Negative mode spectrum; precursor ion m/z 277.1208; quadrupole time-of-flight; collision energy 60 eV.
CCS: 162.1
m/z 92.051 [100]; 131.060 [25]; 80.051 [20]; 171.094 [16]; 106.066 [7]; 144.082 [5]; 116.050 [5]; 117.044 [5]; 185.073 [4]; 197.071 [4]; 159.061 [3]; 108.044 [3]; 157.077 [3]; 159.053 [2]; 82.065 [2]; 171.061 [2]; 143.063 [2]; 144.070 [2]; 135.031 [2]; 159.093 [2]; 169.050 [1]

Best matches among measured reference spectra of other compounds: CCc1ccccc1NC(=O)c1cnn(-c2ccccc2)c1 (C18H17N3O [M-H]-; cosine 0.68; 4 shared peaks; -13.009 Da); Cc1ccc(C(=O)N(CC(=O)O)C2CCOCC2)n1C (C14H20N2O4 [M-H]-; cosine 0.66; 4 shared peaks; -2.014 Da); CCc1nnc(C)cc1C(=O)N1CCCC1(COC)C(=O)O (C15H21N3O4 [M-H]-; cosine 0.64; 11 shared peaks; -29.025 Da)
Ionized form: [M-H]-
How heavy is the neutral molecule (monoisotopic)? 278.1267
What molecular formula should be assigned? C14H18N2O4
Substructures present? carboxylic acid; amide; methoxy; pyridine; pyrrolidine
Structure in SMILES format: COCC1(C(=O)O)CCCN1C(=O)c1ccnc(C)c1
